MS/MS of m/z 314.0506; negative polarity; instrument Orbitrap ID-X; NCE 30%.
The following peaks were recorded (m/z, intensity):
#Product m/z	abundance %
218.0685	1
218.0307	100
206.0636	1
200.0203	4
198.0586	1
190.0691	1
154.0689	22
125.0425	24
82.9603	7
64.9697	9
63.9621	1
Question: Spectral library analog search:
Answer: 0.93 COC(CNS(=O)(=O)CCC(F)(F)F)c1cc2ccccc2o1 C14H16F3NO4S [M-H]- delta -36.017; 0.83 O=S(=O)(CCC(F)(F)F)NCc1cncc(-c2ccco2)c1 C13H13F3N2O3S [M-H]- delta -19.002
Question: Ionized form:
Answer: [M-H]-
Question: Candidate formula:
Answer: C11H16F3NO2S2
Question: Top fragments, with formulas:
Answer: 218.0307 C8H12NO2S2-, 200.0203 C8H10NOS2-, 64.9697 HO2S-
Question: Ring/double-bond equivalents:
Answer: 3
Question: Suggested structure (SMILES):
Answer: CC(C)(CNS(=O)(=O)CCC(F)(F)F)c1ccsc1
